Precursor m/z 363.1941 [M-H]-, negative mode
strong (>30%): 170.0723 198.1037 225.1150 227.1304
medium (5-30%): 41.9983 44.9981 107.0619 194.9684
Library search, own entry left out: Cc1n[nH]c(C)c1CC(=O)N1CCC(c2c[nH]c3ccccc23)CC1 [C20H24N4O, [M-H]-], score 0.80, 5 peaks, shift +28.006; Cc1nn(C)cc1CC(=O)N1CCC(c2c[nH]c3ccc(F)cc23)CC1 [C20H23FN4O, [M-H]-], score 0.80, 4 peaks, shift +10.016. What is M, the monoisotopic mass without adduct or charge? 364.2012. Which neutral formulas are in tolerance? C20H24N6O (+0.6 ppm), C14H29ClF4N4 (-0.9 ppm), C19H28N2O5 (+4.3 ppm); 24 CHNOPSFCl formulas within 5 ppm. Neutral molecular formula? C20H24N6O. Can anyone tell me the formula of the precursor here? C20H23N6O-. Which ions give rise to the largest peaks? 227.1304 C13H15N4-, 225.1150 C13H13N4-, 198.1037 C12H12N3-, 170.0723 C10H8N3-, 107.0619 C6H7N2-, 41.9983 CNO-. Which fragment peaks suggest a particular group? 41.9983 = cyanate. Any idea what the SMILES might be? CC(C)(C(=O)N1CCC(c2nc(-c3ccccc3)n[nH]2)CC1)c1cnc[nH]1. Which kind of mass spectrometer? Orbitrap ID-X. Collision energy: NCE 60%.
